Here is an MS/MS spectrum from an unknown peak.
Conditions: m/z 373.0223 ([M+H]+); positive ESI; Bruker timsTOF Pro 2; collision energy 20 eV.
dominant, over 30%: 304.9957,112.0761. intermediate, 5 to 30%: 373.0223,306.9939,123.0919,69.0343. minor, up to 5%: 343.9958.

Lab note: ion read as [M+H]+, so M = 373.0223 - 1.0073 = 372.0150 Da.
Allowing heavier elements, C14H17BrN2O3S fits at +1.9 ppm (RDBE 7).
Product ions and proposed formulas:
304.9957 C10H14BrN2O2S+, loss of C4H4O
123.0919 C7H11N2+, loss of C7H7BrO3S
112.0761 C6H10NO+, loss of C8H8BrNO2S
69.0343 C4H5O+, loss of C10H13BrN2O2S
The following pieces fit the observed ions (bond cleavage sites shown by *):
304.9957 *N1CCN(S(=O)(=O)c2ccc(Br)cc2C)C1
69.0343 *C(=O)C1CC1
We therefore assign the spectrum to Cc1cc(Br)ccc1S(=O)(=O)N1CCN(C(=O)C2CC2)C1, a compound of formula C14H17BrN2O3S.
Isomeric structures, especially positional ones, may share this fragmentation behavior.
